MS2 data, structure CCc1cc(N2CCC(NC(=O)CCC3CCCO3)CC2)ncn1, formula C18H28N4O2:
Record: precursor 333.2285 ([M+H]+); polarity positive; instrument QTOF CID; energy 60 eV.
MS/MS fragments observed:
above 30% of base peak: 136.088 | 5-30%: 81.071; 85.029; 109.073; 121.064; 124.088; 150.103; 162.104; 190.135; 207.161 | below 5%: 107.061
